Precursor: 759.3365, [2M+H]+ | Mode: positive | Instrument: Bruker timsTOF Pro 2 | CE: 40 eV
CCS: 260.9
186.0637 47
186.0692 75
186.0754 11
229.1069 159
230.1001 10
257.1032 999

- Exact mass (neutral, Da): 379.1644
- Write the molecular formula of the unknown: C20H21N5O3
- Precursor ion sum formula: C40H43N10O6+
- rdbe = 13
- Structure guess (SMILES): COc1cccc(NC(=O)CN(C)C(=O)c2ccc(Cn3cncn3)cc2)c1
- Name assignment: N-(3-methoxyphenyl)-2-(N-methyl-1-{4-[(1H-1,2,4-triazol-1-yl)methyl]phenyl}formamido)acetamide
